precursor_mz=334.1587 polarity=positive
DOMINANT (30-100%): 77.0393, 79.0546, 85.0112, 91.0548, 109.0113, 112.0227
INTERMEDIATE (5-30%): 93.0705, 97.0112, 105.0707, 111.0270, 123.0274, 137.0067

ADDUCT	[M+H]+
FORMULA	C17H23N3O2S
SMILES	N(C(N)=O)C(CC(=O)N1CC2(CCC2)C1C1CC1)c1cccs1
NAME	(3-{1-cyclopropyl-2-azaspiro[3.3]heptan-2-yl}-3-oxo-1-(thiophen-2-yl)propyl)urea
INSTRUMENT	Bruker timsTOF Pro 2
COLLISION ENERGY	60 eV
CCS	180.5
